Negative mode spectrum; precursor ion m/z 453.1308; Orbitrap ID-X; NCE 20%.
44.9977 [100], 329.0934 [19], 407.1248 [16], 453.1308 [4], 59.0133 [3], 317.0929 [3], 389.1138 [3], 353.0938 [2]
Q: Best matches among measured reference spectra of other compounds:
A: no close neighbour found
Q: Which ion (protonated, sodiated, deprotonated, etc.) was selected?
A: [M+HCOO]-
Q: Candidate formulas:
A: C16H25ClF4O5 (-0.2 ppm), C20H22F2N2O3S (+1.7 ppm), C12H18F2N8O6 (+2.1 ppm), C21H25ClO6 (-3.4 ppm); 93 CHNOPSFCl formulas within 5 ppm
Q: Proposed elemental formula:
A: C21H25ClO6
Q: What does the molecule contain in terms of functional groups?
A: alcohol, benzene ring, aryl chloride
Q: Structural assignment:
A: CCOc1ccc(Cc2cc(C3OC(CO)C(O)C(O)C3O)ccc2Cl)cc1
Q: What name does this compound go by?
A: Dapagliflozin
